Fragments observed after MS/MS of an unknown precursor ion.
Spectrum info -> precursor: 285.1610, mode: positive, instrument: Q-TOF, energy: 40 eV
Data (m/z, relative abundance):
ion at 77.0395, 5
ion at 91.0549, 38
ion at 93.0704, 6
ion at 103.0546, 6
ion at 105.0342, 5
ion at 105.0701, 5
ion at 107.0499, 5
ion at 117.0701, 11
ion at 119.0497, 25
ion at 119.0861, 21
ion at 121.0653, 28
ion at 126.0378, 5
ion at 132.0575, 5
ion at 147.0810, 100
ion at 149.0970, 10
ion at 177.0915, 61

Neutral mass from [M+H]+: 285.1610 - 1.0073 = 284.1537 Da.
Formula: C17H20N2O2, +4.4 ppm, RDBE 9 (one of 25 candidates at 10 ppm).
Fragment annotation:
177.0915 C11H13O2+, loss of C6H8N2
147.0810 C10H11O+, loss of C7H10N2O
121.0653 C8H9O+, loss of C9H12N2O
119.0497 C8H7O+, loss of C9H14N2O
91.0549 C7H7+, loss of C10H14N2O2; benzyl/tropylium
Record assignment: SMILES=CC1Cc2cc(OC)c(CNCc3ccncc3)cc2O1; formula=C17H20N2O2
